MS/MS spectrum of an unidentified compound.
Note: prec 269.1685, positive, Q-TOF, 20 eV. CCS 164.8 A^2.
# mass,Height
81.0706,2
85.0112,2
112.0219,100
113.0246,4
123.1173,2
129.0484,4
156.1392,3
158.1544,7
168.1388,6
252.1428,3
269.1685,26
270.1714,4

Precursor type [M+H]+; M(neutral) = 269.1685 - 1.0073 = 268.1612 Da.
10 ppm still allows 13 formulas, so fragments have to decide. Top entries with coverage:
C14H24N2OS +1.1 ppm, 90%
C10H24N2O6 -8.3 ppm, 5%
C14H21FN2O2 +9.4 ppm, 11%
C14H21FN2O2 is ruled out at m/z 112.0219, a fragment that C14H24N2OS explains as C5H6NS+.
Top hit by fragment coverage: C14H24N2OS [+1.1 ppm, RDBE 4]
Peak-by-peak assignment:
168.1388 C10H18NO+, loss of C4H7NS
158.1544 C9H20NO+, loss of C5H5NS
129.0484 C5H9N2S+, loss of C9H16O
112.0219 C5H6NS+, loss of C9H19NO
Fragment-to-structure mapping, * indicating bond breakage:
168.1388 *CNC(CCO)C1CCCCC1
158.1544 *NC(CCO)C1CCCCC1
129.0484 *NCc1scnc1C
112.0219 *Cc1scnc1C
Pretty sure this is 3-cyclohexyl-3-{[(4-methyl-1,3-thiazol-5-yl)methyl]amino}propan-1-ol, C14H24N2OS, SMILES Cc1ncsc1CNC(CCO)C1CCCCC1.
